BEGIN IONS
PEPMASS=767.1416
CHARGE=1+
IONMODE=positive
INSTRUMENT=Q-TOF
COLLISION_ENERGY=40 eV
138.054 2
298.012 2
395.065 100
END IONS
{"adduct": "[2M+Na]+", "neutral_mass": "372.0755", "formula": "C16H15F3N2O3S", "groups": "carboxylic acid, amide, benzene ring, pyrrolidine, thiazole, trifluoromethyl", "smiles": "O=C(O)C1CCCN1C(=O)CCc1nc2cc(C(F)(F)F)ccc2s1"}
